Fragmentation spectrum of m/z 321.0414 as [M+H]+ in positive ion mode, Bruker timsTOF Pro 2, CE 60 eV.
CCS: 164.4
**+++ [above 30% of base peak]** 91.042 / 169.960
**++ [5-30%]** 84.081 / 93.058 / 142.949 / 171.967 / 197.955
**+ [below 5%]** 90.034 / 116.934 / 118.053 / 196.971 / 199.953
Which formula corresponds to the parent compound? C12H15BrF2N2O
Structure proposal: Cc1c(Br)cncc1C(=O)NC(C)(C)C(C)(F)F
